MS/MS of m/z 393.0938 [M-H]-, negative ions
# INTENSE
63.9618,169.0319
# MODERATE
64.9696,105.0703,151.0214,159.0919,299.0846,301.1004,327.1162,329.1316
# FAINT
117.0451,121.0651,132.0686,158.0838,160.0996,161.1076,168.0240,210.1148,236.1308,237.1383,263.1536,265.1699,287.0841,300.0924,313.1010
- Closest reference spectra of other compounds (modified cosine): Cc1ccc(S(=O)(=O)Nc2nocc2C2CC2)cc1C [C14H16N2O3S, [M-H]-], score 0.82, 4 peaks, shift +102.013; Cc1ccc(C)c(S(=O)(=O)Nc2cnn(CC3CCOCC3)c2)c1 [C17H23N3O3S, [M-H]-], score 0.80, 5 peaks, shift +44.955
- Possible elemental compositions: C11H17ClF2N10S (-1.1 ppm), C18H22N2O4S2 (-2.6 ppm), C16H22ClF2N2O3P (-3.5 ppm), C16H21F3N2O2S2 (+3.6 ppm), C14H25ClF2O6S (-4.5 ppm); 94 CHNOPSFCl formulas within 5 ppm
- Give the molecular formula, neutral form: C18H22N2O4S2
- Name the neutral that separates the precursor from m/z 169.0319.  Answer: C10H12N2O2S
- Candidate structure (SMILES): Cc1ccc(C)c(S(=O)(=O)Nc2ccc(N3CCCCS3(=O)=O)cc2)c1
- Instrument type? Orbitrap ID-X
- Collision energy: NCE 60%
